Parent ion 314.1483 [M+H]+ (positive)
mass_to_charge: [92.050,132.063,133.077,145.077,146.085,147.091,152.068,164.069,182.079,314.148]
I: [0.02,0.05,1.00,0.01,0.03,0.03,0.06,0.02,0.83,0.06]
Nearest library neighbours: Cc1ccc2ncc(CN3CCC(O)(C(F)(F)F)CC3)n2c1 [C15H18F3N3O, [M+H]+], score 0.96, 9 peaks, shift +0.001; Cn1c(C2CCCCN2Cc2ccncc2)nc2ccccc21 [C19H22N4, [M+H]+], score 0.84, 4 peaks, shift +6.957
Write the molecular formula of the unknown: C15H18F3N3O
List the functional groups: alcohol, tertiary amine, pyridine, piperidine, imidazole, trifluoromethyl
Compound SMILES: N1(Cc2cnc3c(C)cccn23)CCC(O)(C(F)(F)F)CC1
Which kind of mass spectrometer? Bruker timsTOF Pro 2
Which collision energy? 40 eV
Collision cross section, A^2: 169.4
